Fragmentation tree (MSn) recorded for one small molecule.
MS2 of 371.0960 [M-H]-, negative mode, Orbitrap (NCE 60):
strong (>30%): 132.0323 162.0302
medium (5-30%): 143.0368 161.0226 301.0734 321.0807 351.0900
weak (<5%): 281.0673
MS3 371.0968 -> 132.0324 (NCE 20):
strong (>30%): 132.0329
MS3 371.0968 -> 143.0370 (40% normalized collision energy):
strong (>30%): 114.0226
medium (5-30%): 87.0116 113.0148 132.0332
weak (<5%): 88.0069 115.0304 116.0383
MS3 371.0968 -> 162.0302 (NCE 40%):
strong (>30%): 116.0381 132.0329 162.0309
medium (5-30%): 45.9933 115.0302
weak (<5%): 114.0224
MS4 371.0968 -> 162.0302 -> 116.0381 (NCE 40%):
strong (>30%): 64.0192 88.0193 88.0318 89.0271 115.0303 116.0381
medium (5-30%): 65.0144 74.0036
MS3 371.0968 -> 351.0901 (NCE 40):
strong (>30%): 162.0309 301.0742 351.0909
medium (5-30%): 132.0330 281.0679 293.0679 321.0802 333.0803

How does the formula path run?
C15H14F3N4O4- -(C8H10F3N2O3)-> C7H4N2O-
C15H14F3N4O4- -(C8H10F3NO2)-> C7H4N3O2- -(NO2)-> C7H4N2-
C15H14F3N4O4- -(FH)-> C15H13F2N4O4-
FORMULA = C15H15F3N4O4
SMILES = O=C(c1n[nH]c2ccc([N+](=O)[O-])cc12)N1CCC(C(F)(F)F)C(CO)C1
